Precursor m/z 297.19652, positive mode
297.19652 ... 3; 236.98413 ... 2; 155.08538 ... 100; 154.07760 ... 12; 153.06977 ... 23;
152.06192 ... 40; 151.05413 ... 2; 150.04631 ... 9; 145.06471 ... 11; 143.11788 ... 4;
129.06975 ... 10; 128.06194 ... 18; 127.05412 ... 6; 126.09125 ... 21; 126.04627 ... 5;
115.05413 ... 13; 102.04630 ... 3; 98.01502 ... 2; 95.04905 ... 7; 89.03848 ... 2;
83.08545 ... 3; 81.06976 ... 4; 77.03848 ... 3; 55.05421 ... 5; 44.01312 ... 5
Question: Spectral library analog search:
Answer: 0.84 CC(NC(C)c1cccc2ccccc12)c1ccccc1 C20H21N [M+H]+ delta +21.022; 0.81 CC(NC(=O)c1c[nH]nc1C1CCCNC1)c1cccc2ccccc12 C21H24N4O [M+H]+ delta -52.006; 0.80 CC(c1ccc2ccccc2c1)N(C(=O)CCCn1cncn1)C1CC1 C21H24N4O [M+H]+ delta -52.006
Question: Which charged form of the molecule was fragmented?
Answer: [M+H]+
Question: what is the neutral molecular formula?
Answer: C19H24N2O
Question: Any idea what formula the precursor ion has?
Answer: C19H25N2O+
Question: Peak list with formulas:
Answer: 155.08538 C12H11+, 153.06977 C12H9+, 152.06192 C12H8+, 128.06194 C10H8+, 126.09125 C7H12NO+
Question: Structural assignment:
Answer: CC(NC(=O)C1CCCC1CN)c1cccc2ccccc12
Question: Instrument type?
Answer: Orbitrap ID-X, MSn scans merged into one pseudo-MS2
Question: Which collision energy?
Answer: NCE 20/30/40/60 merged
